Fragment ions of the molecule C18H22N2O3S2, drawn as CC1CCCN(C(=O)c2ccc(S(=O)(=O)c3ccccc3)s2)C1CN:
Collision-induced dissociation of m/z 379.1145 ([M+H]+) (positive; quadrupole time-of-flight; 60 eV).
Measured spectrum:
- large, 30-100%: 97.012 / 125.006 / 250.984
- medium, 5-30%: 77.040 / 95.087 / 112.113
- small, 0-5%: 93.071 / 98.098
CCS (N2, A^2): 198.6
